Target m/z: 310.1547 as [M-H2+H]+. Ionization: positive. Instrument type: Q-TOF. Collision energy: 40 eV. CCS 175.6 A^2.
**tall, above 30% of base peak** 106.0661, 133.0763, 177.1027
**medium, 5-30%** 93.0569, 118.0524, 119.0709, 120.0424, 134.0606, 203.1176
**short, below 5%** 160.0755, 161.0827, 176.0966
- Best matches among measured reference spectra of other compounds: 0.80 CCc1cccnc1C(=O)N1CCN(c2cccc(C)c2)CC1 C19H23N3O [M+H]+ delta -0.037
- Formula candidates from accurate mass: C18H21N3O2 (-1.0 ppm), C11H26FN5S2 (+5.5 ppm), C12H26ClN3O4 (+6.1 ppm), C16H20F3N3 (+6.9 ppm); 25 CHNOPSFCl formulas within 10 ppm
- MolecularFormula: C18H21N3O2
- SMILES: CCc1cccnc1C(=O)N1CCN(c2ccc(O)cc2)CC1
